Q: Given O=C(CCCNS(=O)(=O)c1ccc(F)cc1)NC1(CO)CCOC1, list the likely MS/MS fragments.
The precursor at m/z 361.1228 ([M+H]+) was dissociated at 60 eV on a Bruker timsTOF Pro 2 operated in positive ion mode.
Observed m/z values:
	71.049 2.6%
	74.015 5.5%
	75.023 13.2%
	83.049 3.8%
	86.060 2.6%
	95.030 100.0%
	123.035 4.5%
	158.991 2.1%
CCS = 176.3
